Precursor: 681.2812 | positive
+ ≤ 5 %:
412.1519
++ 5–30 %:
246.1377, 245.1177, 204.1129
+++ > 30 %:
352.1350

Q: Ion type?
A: [2M+Na]+
Q: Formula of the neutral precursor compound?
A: C16H24FNO3S
Q: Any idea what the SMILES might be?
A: CC(C)S(=O)(=O)CC(=O)NC(c1cccc(F)c1)C(C)(C)C
Q: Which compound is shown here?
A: N-[1-(3-fluorophenyl)-2,2-dimethylpropyl]-2-(propane-2-sulfonyl)acetamide
Q: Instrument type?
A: Bruker timsTOF Pro 2
Q: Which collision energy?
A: 60 eV
Q: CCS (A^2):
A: 255.2
